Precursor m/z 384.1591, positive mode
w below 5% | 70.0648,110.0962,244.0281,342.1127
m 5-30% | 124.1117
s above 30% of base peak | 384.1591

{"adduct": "[M+H]+", "neutral_mass": "383.1515", "formula": "C17H25N3O5S", "name": "Veralipride", "smiles": "C=CCN1CCCC1CNC(=O)c1cc(S(N)(=O)=O)cc(OC)c1OC", "instrument": "Orbitrap ID-X", "collision_energy": "20% (normalized)"}
